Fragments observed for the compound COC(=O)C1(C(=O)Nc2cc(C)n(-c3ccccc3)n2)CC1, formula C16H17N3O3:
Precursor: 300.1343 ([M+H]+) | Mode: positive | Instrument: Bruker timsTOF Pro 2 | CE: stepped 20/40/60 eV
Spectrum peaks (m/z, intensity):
abundant (over 30%):
200.083 [C11H10N3O+], 300.135 [C16H18N3O3+]
less abundant (5 to 30%):
95.014 [C5H3O2+], 127.040 [C6H7O3+], 130.066, 157.077 [C10H9N2+], 268.108 [C15H14N3O2+], 282.125 [C16H16N3O2+]
